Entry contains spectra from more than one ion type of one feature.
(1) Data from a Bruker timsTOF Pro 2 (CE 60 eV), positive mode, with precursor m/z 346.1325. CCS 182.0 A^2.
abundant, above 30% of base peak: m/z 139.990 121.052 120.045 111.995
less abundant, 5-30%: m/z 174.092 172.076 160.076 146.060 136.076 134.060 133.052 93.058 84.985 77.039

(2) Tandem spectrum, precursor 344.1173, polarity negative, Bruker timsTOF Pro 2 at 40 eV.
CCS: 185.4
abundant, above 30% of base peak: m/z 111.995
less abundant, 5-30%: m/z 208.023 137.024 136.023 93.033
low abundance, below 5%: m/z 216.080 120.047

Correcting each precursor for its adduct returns 345.1252 from 346.1325 as [M+H]+; 345.1246 from 344.1173 as [M-H]-.
1. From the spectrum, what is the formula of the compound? C18H20ClN3O2
2. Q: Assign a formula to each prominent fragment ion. from the [M-H]- precursor, 120.047 C7H6NO-; 111.995 C5H3ClN-; 93.033 C6H5O-
3. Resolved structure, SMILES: COc1ccccc1N1CCC(CNC(=O)c2ccncc2Cl)C1
